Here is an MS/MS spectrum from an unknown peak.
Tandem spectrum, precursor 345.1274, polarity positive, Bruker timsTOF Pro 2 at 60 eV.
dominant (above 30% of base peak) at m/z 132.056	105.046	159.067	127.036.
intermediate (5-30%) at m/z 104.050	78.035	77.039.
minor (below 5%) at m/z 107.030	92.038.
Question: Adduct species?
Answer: [M+H]+
Question: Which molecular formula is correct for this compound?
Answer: C16H14F2N6O
Question: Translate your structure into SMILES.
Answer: c1cc(F)cc(CNC(=O)NCc2cccnc2-n2cncn2)c1F
